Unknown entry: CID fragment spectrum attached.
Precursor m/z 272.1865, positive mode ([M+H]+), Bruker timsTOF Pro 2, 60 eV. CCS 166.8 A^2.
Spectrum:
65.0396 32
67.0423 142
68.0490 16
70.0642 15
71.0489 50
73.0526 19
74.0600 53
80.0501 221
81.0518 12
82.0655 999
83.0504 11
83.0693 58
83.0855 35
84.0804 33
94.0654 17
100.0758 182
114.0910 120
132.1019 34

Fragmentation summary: 100.0758 C5H10NO+, 82.0655 C5H8N+, 80.0501 C5H6N+
Annotation, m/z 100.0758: C5H10NO+
What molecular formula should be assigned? C14H25NO4
Moieties: amide, alcohol, methoxy, pyrrolidine
Assigned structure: COC1CC(CO)N(C(=O)COC2CCCCC2)C1
